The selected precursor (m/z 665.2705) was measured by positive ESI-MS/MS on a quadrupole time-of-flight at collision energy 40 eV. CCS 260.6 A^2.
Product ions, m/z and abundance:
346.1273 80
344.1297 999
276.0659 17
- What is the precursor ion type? [2M+Na]+
- Which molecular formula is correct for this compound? C17H23NO3S
- Deduce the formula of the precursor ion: C34H46N2NaO6S2+
- Assigned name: N-cyclopropyl-N-(1-cyclopropylethyl)-2-(3-methylbenzenesulfonyl)acetamide
- Candidate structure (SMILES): Cc1cccc(S(=O)(=O)CC(=O)N(C2CC2)C(C)C2CC2)c1
